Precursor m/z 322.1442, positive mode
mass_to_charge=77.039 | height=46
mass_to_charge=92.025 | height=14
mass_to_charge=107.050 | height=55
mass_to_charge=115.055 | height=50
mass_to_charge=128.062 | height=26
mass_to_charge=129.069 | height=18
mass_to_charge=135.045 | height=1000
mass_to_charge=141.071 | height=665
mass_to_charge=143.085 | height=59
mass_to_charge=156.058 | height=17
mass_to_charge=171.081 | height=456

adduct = [M+H]+
neutral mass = 321.1365
formula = C20H19NO3
groups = amide, methoxy, benzene ring
smiles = COc1ccc(C(=O)NCc2c(OC)ccc3ccccc23)cc1
name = 4-methoxy-N-[(2-methoxynaphthalen-1-yl)methyl]benzamide
instrument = Bruker timsTOF Pro 2
collision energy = 40 eV
ccs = 177.2
